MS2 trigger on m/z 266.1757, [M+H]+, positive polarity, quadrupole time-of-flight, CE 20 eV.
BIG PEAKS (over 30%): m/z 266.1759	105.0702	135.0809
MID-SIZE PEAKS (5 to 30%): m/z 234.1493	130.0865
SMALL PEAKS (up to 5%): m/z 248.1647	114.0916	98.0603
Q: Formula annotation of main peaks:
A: 248.1647 C15H22NO2+, 234.1493 C14H20NO2+, 135.0809 C9H11O+, 130.0865 C6H12NO2+, 105.0702 C8H9+
Q: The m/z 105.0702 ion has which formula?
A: C8H9+
Q: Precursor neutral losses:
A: H2O (water) to 248.1647; CH4O (methanol) to 234.1493
Q: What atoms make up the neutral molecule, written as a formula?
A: C15H23NO3
Q: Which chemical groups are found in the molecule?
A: alcohol, methoxy, tertiary amine, benzene ring, pyrrolidine
Q: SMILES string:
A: COCc1cccc(CN2CC(OC)CC2CO)c1
